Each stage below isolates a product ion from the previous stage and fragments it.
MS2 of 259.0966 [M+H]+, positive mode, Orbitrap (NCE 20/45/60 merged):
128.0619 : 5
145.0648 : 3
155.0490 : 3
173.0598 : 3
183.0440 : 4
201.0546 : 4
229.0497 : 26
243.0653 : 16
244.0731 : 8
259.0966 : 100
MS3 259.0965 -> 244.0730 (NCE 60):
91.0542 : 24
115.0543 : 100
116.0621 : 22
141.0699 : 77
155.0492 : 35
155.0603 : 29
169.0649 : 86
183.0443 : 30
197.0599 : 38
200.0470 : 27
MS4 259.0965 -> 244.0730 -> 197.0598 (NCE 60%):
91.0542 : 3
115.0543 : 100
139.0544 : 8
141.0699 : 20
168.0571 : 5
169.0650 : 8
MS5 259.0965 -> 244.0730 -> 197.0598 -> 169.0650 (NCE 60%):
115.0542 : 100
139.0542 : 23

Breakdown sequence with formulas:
C15H15O4+ -(CH3)-> C14H12O4+ -(CH3O2)-> C13H9O2+ -(CO)-> C12H9O+
{"formula": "C15H14O4", "smiles": "COc1c2c(cc3ccc(=O)oc13)C=CC(C)(C)O2", "name": "Luvangetin"}
